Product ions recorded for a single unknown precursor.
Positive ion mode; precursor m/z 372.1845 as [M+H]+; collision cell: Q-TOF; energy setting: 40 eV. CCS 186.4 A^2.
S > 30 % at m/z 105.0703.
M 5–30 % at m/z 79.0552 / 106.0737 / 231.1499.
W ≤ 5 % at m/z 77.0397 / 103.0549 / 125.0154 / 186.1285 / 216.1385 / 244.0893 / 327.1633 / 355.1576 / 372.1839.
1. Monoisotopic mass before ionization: 371.1764
2. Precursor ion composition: C21H27ClN3O+
3. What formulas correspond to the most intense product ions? 231.1499 C14H19N2O+; 105.0703 C8H9+; 103.0549 C8H7+; 79.0552 C6H7+; 77.0397 C6H5+
4. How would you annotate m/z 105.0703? C8H9+
5. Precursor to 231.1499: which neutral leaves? C7H8ClN
6. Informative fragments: 77.0397 = phenyl
7. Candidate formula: C21H26ClN3O
8. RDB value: 10
9. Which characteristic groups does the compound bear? amide; secondary amine; tertiary amine; benzene ring; piperidine; aryl chloride
10. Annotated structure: NC(=O)C1CCCN(Cc2cccc(CNCc3ccccc3Cl)c2)C1
11. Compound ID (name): 1-{[3-({[(2-chlorophenyl)methyl]amino}methyl)phenyl]methyl}piperidine-3-carboxamide
